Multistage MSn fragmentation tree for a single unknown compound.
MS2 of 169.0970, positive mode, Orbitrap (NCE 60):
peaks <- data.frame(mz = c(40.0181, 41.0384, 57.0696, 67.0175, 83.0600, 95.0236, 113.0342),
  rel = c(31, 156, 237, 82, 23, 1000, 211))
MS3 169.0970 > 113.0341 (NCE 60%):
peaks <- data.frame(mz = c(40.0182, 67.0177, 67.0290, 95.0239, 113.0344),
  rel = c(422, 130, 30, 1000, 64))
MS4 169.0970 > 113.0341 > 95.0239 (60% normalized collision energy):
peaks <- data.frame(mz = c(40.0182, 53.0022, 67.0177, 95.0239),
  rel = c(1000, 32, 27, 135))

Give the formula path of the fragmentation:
C8H13N2O2+ -(C4H8)-> C4H5N2O2+ -(H2O)-> C4H3N2O+
Determine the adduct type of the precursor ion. [M+H]+. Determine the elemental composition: C8H12N2O2. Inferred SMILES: CC(C)Cn1ccc(C(=O)O)n1. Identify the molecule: 1-ISOBUTYL-1H-PYRAZOLE-3-CARBOXYLIC ACID.
